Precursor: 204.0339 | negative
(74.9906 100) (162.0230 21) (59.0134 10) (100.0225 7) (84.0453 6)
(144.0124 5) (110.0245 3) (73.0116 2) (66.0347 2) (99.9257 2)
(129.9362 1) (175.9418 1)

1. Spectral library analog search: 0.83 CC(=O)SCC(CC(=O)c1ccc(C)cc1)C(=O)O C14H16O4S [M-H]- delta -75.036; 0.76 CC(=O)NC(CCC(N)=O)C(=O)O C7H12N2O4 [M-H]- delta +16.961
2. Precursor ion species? [M-H]-
3. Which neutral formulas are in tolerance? C7H11NO4S (+1.5 ppm), C6H9FN3O2P (-2.3 ppm), C10H8ClN3 (+2.4 ppm); 5 CHNOPSFCl formulas within 5 ppm
4. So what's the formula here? C7H11NO4S
5. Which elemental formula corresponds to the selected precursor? C7H10NO4S-
6. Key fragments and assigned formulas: 162.0230 C5H8NO3S-, 100.0225 C4H6NS-, 84.0453 C4H6NO-, 74.9906 C2H3OS-, 59.0134 C2H3O2-
7. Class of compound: Amino acids, peptides, and analogues
8. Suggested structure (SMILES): CC(=O)NC(CSC(C)=O)C(=O)O
9. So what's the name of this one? Dacisteine
10. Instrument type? Orbitrap ID-X, MSn scans merged into one pseudo-MS2
11. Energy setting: NCE 15/20/40/60 merged
